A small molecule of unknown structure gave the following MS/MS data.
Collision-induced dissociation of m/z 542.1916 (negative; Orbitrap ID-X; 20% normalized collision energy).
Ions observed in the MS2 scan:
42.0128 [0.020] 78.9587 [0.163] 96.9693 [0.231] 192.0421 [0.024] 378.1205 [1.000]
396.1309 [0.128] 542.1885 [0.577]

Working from [M-H]-: M = 542.1916 + 1.0073 = 543.1989 Da.
Q: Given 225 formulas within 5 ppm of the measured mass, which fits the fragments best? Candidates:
C16H34N9O8PS 0.0 ppm, 99%
C30H32ClF2NO4 +0.2 ppm, 99%
C17H34ClN9O7S -0.3 ppm, 99%
C23H34N3O10P +1.3 ppm, 99%
Equal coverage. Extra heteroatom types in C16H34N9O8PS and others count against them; C23H34N3O10P stands (+1.3 ppm, RDBE 9).
Given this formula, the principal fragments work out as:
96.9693 H2O4P-, loss of C23H31N3O6; dihydrogen phosphate
78.9587 O3P-, loss of C23H33N3O7; metaphosphate
Matched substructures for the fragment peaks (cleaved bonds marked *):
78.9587 *OP(*)(=O)O
NP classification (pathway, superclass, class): Amino acids and Peptides; Small peptides
Has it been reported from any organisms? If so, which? Streptomyces tanashiensis, Streptomyces mozunensis
Hit: phosphoramidon, C23H34N3O10P, CC(C)CC(NP(=O)(O)OC1OC(C)C(O)C(O)C1O)C(=O)NC(Cc1c[nH]c2ccccc12)C(=O)O
